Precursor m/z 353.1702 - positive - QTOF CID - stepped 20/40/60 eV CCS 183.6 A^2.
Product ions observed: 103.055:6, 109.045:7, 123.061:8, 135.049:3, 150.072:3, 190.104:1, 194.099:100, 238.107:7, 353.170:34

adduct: [M+H]+
neutral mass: 352.1621
precursor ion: C18H26FN2O2S+
fragments: 238.107 C13H17FNS+, 150.072 C9H9FN+, 109.045 C7H6F+
diagnostic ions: 109.045 = fluorobenzyl
formula: C18H25FN2O2S
rdbe: 7
groups: amide; tertiary amine; thioether; benzene ring; piperidine; morpholine; aryl fluoride
smiles: CSC1CCN(C(=O)C(c2cccc(F)c2)N2CCOCC2)CC1
name: 2-(3-fluorophenyl)-1-[4-(methylsulfanyl)piperidin-1-yl]-2-(morpholin-4-yl)ethan-1-one
